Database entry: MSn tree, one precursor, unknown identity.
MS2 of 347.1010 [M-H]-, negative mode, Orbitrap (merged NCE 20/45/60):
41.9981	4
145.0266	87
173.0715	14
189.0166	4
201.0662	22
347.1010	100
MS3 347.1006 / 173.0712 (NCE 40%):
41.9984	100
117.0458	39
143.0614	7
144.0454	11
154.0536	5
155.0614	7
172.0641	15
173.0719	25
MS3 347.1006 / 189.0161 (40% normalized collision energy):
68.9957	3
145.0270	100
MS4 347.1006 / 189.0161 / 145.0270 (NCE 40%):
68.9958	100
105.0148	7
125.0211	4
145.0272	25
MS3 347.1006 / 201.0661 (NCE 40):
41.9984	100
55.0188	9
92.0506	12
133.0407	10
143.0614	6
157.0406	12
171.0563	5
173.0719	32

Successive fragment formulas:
C18H14F3N2O2-, minus C8H5F3O gives C10H9N2O-
C18H14F3N2O2-, minus C7H5F3 gives C11H9N2O2-
Q: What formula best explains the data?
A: C18H15F3N2O2
Q: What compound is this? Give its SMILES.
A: O=C(Nc1cccc(N2CCCC2=O)c1)c1ccc(C(F)(F)F)cc1
